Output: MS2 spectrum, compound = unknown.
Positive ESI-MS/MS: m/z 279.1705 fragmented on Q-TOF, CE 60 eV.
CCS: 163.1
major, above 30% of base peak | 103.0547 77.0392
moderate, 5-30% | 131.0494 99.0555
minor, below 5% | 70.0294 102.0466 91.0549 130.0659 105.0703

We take [M+H]+, so the intact neutral weighs 279.1705 - 1.0073 = 278.1632 Da.
Accurate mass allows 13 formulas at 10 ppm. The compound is C15H22N2O3 (+0.7 ppm, 6 rings plus double bonds).
Product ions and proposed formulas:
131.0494 C9H7O+, loss of C6H16N2O2
103.0547 C8H7+, loss of C7H16N2O3
99.0555 C4H7N2O+, loss of C11H16O2
77.0392 C6H5+, loss of C9H18N2O3; phenyl
70.0294 C3H4NO+, loss of C12H19NO2
We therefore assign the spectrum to COCC(O)CN1CCNC(=O)CC1c1ccccc1, a compound of formula C15H22N2O3.
